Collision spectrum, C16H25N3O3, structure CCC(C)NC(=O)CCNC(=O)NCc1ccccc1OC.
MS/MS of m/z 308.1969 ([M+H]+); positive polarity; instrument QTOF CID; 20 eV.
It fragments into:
145.1341 100
121.0652 44
171.1133 26
235.1084 10
128.1075 7
115.0507 4
127.1236 4
91.0551 4
